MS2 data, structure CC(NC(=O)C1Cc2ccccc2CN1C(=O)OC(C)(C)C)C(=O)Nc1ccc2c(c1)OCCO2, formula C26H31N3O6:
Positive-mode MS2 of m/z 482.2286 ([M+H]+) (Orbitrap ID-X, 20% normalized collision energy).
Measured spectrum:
30-100%:
132.0809 [C9H10N+],231.1131 [C13H15N2O2+]
5-30%:
203.1182 [C12H15N2O+],223.1081 [C11H15N2O3+],275.1029 [C14H15N2O4+],382.1769 [C21H24N3O4+]
